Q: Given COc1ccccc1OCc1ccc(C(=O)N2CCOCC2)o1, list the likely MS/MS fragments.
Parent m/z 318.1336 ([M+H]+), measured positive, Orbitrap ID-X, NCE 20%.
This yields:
# m/z	rel. int.	Ion
81.033	11	C5H5O+
166.086	6	C9H12NO2+
194.081	100	C10H12NO3+
